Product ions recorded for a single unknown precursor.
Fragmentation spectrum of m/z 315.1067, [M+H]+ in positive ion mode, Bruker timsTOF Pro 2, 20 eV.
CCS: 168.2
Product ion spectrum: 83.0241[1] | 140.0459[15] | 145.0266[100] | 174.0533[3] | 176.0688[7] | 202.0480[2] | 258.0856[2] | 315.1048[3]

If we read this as [M+H]+, the neutral should be 315.1067 - 1.0073 = 314.0994 Da.
Formula: C13H13F3N4O2, +1.2 ppm, RDBE 8 (one of 55 candidates at 10 ppm).
Here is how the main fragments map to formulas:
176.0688 C8H9F3N+, loss of C5H5N3O2
145.0266 C7H4F3+, loss of C6H10N4O2
140.0459 C5H6N3O2+, loss of C8H8F3N
Pieces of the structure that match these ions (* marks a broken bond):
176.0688 *N(C)Cc1cc(F)c(F)c(F)c1
145.0266 *Cc1cc(F)c(F)c(F)c1
140.0459 *C(=O)NCc1nc(C)no1
Answer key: 1-methyl-3-[(3-methyl-1,2,4-oxadiazol-5-yl)methyl]-1-[(3,4,5-trifluorophenyl)methyl]urea (C13H13F3N4O2); SMILES N(C)(Cc1cc(F)c(F)c(F)c1)C(=O)NCc1nc(C)no1
